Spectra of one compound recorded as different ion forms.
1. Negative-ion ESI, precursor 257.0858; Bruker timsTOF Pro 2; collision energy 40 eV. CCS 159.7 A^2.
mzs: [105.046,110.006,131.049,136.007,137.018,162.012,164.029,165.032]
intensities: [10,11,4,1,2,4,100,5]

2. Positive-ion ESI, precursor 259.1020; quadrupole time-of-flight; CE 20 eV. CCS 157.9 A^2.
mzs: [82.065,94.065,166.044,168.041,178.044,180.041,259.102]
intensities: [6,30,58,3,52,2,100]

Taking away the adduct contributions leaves 258.0931 from 257.0858 as [M-H]-; 258.0947 from 259.1020 as [M+H]+.
Molecular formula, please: C13H14N4S. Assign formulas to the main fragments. from the [M-H]- precursor, 164.029 C7H6N3S-; 162.012 C7H4N3S-. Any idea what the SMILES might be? Cc1cc2c(NCCc3ccc[nH]3)ncnc2s1.
